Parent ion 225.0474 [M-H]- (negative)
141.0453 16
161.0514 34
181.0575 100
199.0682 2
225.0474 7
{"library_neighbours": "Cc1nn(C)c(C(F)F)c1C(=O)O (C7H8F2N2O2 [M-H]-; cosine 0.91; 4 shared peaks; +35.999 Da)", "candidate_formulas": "C5H9ClF2N6 (+0.7 ppm), C7H15ClN2O2S (+1.8 ppm), C6H15N2O3PS (+2.6 ppm), C10H8F2N2O2 (-3.1 ppm), C5H11FN4O3S (+4.8 ppm); 7 CHNOPSFCl formulas within 5 ppm", "formula": "C10H8F2N2O2", "precursor_ion": "C10H7F2N2O2-", "fragments": "181.0575 C9H7F2N2-; 161.0514 C9H6FN2-; 141.0453 C9H5N2-", "groups": "carboxylic acid; benzene ring; imidazole", "smiles": "C(=O)(O)C(F)(F)c1nc2ccccc2n1C", "name": "2,2-difluoro-2-(1-methyl-1H-1,3-benzodiazol-2-yl)acetic acid", "instrument": "Orbitrap ID-X", "collision_energy": "15% (normalized)"}
